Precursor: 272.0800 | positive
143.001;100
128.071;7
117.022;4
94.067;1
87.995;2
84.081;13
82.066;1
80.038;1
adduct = [M+H]+
candidate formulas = C11H14ClN3O3 (+1.3 ppm), C9H16ClF2N3S (+2.1 ppm), C9H10FN5O4 (+3.8 ppm), C10H19Cl2NO3 (-5.4 ppm); 26 CHNOPSFCl formulas within 10 ppm
formula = C11H14ClN3O3
precursor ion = C11H15ClN3O3+
smiles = Cn1ncc(Cl)c1C(=O)N1CCCC(C(=O)O)C1
instrument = Bruker timsTOF Pro 2
collision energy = 40 eV
ccs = 153.4
